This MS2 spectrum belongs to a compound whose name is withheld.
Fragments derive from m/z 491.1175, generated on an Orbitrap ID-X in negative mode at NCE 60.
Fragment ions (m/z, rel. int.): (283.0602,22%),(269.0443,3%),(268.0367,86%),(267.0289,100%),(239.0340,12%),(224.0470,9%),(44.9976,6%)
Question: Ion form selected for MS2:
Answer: [M+HCOO]-
Question: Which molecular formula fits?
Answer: C22H22O10
Question: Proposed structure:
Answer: COc1c(OC2OC(CO)C(O)C(O)C2O)cc2oc(-c3ccccc3)cc(=O)c2c1O
Question: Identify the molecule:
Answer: Oroxylin 7-O-glucoside
